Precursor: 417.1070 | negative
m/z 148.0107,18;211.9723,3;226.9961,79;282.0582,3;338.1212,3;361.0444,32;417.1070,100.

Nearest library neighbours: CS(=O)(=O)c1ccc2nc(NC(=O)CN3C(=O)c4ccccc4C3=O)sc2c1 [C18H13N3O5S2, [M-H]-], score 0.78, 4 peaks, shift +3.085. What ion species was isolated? [M-H]-. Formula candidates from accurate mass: C19H22N4O3S2 (+2.3 ppm), C14H23ClN8OS2 (+4.3 ppm), C29H19ClO (+4.4 ppm), C11H21ClF2N8O3S (+6.9 ppm), C12H23ClN4O10 (+9.6 ppm); 230 CHNOPSFCl formulas within 10 ppm. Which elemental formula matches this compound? C19H22N4O3S2. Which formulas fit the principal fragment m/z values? 361.0444 C15H13N4O3S2-; 148.0107 C7H4N2S-. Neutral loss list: C4H8 (butene) to 361.0444. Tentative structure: c1c(S(C)(=O)=O)ccc2nc(NC(=O)c3cc(C4CC4)n(C(C)(C)C)n3)sc12. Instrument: Bruker timsTOF Pro 2. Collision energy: 20/40/60 eV combined. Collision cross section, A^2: 215.6.
